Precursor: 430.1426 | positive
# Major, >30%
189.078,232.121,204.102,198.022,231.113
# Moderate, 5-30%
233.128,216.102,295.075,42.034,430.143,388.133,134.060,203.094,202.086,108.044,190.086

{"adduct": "[M+H]+", "formula": "C21H23N3O5S", "name": "N-[4-({5-METHOXY-1-METHYL-2-OXO-1,2-DIHYDROSPIRO[INDOLE-3,3'-PYRROLIDIN]-1'-YL}SULFONYL)PHENYL]ACETAMIDE", "smiles": "COc1ccc2c(c1)C1(CCN(S(=O)(=O)c3ccc(NC(C)=O)cc3)C1)C(=O)N2C", "instrument": "Orbitrap ID-X", "collision_energy": "NCE 30%"}
